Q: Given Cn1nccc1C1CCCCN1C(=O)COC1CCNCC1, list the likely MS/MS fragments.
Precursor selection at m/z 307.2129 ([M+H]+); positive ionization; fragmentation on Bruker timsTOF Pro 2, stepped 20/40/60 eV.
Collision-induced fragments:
83.0609 ... 7 [C4H7N2+], 84.0813 ... 46 [C5H10N+], 95.0609 ... 4 [C5H7N2+]
142.0867 ... 5 [C7H12NO2+], 149.1077 ... 15 [C9H13N2+], 224.1399 ... 86 [C11H18N3O2+]
307.2135 ... 100 [C16H27N4O2+]
CCS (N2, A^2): 172.9
